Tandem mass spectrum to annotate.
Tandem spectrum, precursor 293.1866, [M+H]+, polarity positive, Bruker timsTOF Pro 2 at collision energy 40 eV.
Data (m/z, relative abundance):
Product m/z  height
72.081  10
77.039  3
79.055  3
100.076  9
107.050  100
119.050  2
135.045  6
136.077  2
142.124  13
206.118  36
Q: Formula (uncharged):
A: C16H24N2O3
Q: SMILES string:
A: CC(CNC(=O)Cc1ccccc1O)CN1CCOCC1
